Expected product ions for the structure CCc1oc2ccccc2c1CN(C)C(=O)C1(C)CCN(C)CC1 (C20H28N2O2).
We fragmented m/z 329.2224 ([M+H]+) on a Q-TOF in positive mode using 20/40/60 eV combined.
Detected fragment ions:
91.0544:142(C7H7+) 112.1124:138(C7H14N+) 115.0546:28(C9H7+) 116.0620:36(C9H8+) 129.0702:33(C10H9+) 131.0494:167(C9H7O+) 131.0857:106(C10H11+) 140.1074:364(C8H14NO+) 144.0573:71(C10H8O+) 159.0808:850(C11H11O+) 169.1339:41(C9H17N2O+) 171.1496:62(C9H19N2O+) 329.2233:999(C20H29N2O2+)
Collision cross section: 175.8
